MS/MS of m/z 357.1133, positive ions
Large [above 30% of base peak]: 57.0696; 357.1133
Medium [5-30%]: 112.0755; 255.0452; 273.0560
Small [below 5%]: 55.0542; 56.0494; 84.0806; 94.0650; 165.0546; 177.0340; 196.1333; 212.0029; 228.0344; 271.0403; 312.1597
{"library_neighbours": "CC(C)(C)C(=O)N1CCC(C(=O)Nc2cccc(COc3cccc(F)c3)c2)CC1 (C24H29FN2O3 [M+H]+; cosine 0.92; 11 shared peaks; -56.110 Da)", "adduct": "[M+H]+", "candidate_formulas": "C11H19F2N4O5P (-0.3 ppm), C13H25O7PS (+0.5 ppm), C17H22Cl2N2O2 (+0.5 ppm), C21H21FS2 (-2.4 ppm), C14H23Cl2FN2O3 (-2.7 ppm); 55 CHNOPSFCl formulas within 5 ppm", "formula": "C17H22Cl2N2O2", "fragments": "273.0560 C12H15Cl2N2O+; 255.0452 C12H13Cl2N2+; 112.0755 C6H10NO+; 84.0806 C5H10N+; 57.0696 C4H9+", "diagnostic_ions": "84.0806 = tetrahydropyridinium (piperidine type); 57.0696 = butyl cation", "smiles": "CC(C)(C)C(=O)N1CCC(C(=O)Nc2ccc(Cl)c(Cl)c2)CC1", "instrument": "Orbitrap ID-X, MSn scans merged into one pseudo-MS2", "collision_energy": "NCE 20/30/40/60 merged"}
